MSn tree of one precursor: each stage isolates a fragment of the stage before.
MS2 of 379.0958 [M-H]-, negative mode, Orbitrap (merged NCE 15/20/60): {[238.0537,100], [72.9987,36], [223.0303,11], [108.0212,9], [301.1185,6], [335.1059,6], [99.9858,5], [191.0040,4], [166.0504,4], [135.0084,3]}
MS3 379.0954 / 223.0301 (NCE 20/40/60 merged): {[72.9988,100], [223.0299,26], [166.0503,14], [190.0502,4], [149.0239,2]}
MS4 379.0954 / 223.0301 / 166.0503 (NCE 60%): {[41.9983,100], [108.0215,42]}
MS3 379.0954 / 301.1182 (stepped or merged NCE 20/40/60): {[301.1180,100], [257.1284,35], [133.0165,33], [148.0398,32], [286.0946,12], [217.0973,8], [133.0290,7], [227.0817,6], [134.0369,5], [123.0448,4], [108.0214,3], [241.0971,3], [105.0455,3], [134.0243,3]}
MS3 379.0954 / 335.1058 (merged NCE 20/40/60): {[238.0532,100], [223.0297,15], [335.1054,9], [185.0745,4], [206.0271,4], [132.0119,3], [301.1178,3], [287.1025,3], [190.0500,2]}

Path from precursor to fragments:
C17H19N2O6S-, minus CH2O2S gives C16H17N2O4-
C17H19N2O6S-, minus CO2 gives C16H19N2O4S-
{"formula": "C17H20N2O6S", "class": "Carboxylic acids and derivatives / Amino acids, peptides, and analogues", "smiles": "O=C1C(NC(=O)c2c(OC)cccc2OC)C2SC(C)(C)C(C(=O)O)N12", "name": "methicillin"}
